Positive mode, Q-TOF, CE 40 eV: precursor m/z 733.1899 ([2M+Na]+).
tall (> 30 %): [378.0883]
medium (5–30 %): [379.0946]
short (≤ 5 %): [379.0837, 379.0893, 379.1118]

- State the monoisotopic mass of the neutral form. 355.1002
- Which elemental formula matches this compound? C15H18FN3O4S
- The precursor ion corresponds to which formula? C30H36F2N6NaO8S2+
